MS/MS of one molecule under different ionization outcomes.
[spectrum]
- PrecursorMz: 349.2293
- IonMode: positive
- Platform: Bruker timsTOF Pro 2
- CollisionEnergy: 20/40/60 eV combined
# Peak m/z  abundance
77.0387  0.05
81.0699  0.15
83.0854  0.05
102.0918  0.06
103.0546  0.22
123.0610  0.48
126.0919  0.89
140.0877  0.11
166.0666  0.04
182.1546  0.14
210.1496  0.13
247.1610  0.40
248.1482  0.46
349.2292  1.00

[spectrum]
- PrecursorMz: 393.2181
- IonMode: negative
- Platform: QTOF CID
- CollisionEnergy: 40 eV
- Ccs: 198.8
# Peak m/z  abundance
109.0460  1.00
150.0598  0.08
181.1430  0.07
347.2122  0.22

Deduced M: 348.2220 from 349.2293 as [M+H]+; 348.2199 from 393.2181 as [M+HCOO]-.
{"formula": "C20H29FN2O2", "fragments": "from the [M+H]+ precursor, 247.1610 C15H20FN2+, 126.0919 C7H12NO+, 123.0610 C8H8F+, 103.0546 C8H7+, 81.0699 C6H9+", "smiles": "CC(C)(C)C(=O)NC1CCC(C(=O)NCCc2cccc(F)c2)CC1"}
